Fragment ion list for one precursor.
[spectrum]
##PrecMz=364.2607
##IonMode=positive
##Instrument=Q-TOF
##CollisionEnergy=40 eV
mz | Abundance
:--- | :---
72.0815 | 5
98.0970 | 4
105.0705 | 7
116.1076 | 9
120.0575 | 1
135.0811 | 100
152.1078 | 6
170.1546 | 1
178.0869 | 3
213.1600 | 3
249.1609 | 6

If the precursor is [M+H]+, then M = 364.2607 - 1.0073 = 363.2534 Da.
Formula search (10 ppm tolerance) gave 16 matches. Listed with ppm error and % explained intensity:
C13H33N9OS +1.5 ppm, 19%
C20H33N3O3 +3.4 ppm, 98%
C15H31F2N7O -6.6 ppm, 20%
C13H30FN9O2 +7.6 ppm, 24%
C25H33NO -7.7 ppm, 92%
With C20H33N3O3, the peak at m/z 178.0869 becomes C10H12NO2+; with C25H33NO it stays unassigned.
Fragment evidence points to C20H33N3O3; deviation +3.4 ppm, 6 rings plus double bonds.
Fragment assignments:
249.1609 C14H21N2O2+, loss of C6H13NO
152.1078 C9H14NO+, loss of C11H20N2O2
135.0811 C9H11O+, loss of C11H23N3O2
116.1076 C6H14NO+, loss of C14H20N2O2
105.0705 C8H9+, loss of C12H25N3O3
98.0970 C6H12N+, loss of C14H22N2O3
72.0815 C4H10N+, loss of C16H24N2O3
Putative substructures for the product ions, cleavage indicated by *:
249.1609 *C(C)(C)CNC(=O)NCCc1ccccc1OC
152.1078 *NCCc1ccccc1OC
135.0811 *CCc1ccccc1OC
116.1076 *N1CC(C)OC(C)C1
Candidate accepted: COc1ccccc1CCNC(=O)NCC(C)(C)N1CC(C)OC(C)C1, C20H33N3O3.
